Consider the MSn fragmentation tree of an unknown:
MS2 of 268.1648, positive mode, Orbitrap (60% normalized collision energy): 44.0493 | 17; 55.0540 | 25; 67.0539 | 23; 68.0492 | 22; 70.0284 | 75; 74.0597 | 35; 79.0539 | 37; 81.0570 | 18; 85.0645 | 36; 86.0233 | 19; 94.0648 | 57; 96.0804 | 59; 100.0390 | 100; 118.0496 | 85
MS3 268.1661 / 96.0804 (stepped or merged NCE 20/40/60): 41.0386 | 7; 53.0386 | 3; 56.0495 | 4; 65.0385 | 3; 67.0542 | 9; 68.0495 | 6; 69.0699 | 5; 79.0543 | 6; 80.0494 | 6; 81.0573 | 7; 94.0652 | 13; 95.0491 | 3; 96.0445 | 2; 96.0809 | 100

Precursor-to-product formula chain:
C13H22N3O3+, minus C7H12N2O3 gives C6H10N+
Give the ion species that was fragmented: [M+H]+. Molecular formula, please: C13H21N3O3. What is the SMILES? COC1CCN(C(=O)C(=O)N2CC(N)C3(CC3)C2)C1.
